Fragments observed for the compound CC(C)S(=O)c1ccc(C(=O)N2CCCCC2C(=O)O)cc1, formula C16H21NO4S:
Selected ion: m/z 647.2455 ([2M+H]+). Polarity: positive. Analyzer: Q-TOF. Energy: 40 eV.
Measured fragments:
Ion m/z	282.079	324.127	153.001	220.079	84.081	130.087	195.048	236.074	278.122	219.072
Abund	1.000	0.877	0.640	0.213	0.153	0.142	0.083	0.060	0.026	0.026
assignment	C13H16NO4S+	C16H22NO4S+	C7H5O2S+	C12H14NOS+	C5H10N+	C6H12NO2+	C10H11O2S+	C12H14NO2S+	C15H20NO2S+	C12H13NOS+
CCS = 245.7
